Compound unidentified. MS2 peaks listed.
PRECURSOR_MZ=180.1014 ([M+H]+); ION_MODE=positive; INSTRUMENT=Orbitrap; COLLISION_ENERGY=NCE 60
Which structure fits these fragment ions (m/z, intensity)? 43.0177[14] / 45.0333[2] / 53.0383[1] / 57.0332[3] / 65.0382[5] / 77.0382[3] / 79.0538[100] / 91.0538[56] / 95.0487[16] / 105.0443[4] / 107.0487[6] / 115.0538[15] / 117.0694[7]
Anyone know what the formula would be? C10H13NO2. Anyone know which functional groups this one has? carboxylic acid, primary amine, benzene ring. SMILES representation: CCC(N)(C(=O)O)c1ccccc1. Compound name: 2-amino-2-phenylbutanoic acid.
